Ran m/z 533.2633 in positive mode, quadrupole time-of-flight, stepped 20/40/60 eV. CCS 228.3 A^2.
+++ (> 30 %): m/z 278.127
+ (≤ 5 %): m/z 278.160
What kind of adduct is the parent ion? [2M+Na]+. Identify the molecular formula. C15H17N3O.
